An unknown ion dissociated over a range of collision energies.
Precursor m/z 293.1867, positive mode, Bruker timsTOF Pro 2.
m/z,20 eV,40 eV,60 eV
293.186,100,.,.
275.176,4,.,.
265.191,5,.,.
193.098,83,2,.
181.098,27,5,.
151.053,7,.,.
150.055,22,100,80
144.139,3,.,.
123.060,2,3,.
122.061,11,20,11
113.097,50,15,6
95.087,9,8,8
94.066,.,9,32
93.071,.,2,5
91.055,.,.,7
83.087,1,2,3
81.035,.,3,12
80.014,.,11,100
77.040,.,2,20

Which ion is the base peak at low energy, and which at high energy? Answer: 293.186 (C16H25N2O3+) and 80.014 (C4H2NO+), respectively.
So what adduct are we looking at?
[M+H]+
Assign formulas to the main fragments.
193.098 C10H13N2O2+, 181.098 C9H13N2O2+, 150.055 C8H8NO2+, 122.061 C7H8NO+, 113.097 C7H13O+, 94.066 C6H8N+, 81.035 C5H5O+, 80.014 C4H2NO+
Which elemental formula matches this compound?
C16H24N2O3
Report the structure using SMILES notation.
CN(CCC1CCOCC1)C(=O)c1onc2c1CCCC2
